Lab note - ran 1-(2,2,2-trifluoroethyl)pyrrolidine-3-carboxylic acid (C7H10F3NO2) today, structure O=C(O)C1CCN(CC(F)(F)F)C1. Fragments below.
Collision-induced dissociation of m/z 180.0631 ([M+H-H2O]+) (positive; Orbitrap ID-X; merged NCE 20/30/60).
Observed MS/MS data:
67.041, 16% C4H5N+
80.049, 42% C5H6N+
86.003, 22%
88.000, 19% C3F2N+
93.057, 12% C6H7N+
110.021, 19% C3H3F3N+
117.003, 9%
118.001, 25%
130.046, 8% C6H6F2N+
150.052, 100% C6H7F3N+
152.068, 37% C6H9F3N+
162.052, 40% C7H7F3N+
180.063, 55% C7H9F3NO+
